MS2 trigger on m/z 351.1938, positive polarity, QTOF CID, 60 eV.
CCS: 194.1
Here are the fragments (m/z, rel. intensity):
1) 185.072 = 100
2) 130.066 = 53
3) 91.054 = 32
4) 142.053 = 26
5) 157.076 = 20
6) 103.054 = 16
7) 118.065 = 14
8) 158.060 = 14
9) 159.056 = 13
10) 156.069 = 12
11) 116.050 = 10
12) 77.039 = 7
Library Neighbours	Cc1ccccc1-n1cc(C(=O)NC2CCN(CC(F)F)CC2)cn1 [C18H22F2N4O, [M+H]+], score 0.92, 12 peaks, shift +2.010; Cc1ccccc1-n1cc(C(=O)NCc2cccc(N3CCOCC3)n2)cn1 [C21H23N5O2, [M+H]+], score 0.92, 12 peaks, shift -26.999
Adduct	[M+H]+
Neutral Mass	350.1855
Formula	C19H22N6O
Diagnostic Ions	77.039 = phenyl
Smiles	Cc1ccccc1-n1cc(C(=O)N2CCn3c(nnc3C(C)C)C2)cn1
